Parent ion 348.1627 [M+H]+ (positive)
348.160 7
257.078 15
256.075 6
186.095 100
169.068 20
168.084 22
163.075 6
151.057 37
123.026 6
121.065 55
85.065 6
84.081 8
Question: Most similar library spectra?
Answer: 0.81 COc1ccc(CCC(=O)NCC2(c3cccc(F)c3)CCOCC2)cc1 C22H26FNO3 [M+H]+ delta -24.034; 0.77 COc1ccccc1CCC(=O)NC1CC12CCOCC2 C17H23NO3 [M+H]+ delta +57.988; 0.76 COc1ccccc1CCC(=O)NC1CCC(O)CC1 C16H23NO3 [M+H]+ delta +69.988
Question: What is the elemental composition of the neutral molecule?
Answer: C19H25NO3S
Question: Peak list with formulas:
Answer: 186.095 C9H16NOS+, 169.068 C9H13OS+, 168.084 C9H14NS+, 151.057 C9H11S+, 121.065 C8H9O+
Question: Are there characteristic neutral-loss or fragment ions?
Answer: 121.065 = methoxybenzyl
Question: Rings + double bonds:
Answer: 8
Question: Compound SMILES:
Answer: COc1ccc(CCC(=O)NCCC(CCO)c2cccs2)cc1
Question: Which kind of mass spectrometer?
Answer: Orbitrap ID-X
Question: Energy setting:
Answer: NCE 30
